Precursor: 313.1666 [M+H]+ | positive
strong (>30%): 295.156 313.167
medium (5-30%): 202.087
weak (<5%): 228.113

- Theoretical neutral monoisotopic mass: 312.1586
- Which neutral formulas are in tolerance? C12H23F3N4S (-0.7 ppm), C14H21FN4O3 (-1.4 ppm), C17H20N4O2 (+2.2 ppm); 16 CHNOPSFCl formulas within 5 ppm
- Give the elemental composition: C17H20N4O2
- Which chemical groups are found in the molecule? amide; lactam; benzene ring; pyrazole
- Give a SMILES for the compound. Cc1[nH]nc(NC(=O)c2ccc(CN3CCCC3=O)cc2)c1C
- Which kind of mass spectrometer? Orbitrap ID-X
- Collision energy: NCE 20
